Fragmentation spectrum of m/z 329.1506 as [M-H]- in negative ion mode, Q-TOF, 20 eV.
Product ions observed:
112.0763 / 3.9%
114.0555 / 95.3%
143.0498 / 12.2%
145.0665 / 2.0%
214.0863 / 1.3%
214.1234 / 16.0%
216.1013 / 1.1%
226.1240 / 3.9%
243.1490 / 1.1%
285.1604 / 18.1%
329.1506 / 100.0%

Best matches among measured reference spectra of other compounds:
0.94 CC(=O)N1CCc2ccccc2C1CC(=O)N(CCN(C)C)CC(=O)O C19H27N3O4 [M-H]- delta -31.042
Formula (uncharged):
C18H22N2O4
Degree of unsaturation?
9
In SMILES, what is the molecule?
CC(=O)N1CCc2ccccc2C1CC(=O)N(CC(=O)O)C1CC1
